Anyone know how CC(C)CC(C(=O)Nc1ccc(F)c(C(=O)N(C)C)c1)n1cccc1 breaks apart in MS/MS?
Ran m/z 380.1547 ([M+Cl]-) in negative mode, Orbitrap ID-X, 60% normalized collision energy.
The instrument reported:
41.998: 5, 66.034: 93,
110.040: 7, 181.077: 100,
207.056: 9, 277.135: 20,
344.177: 15
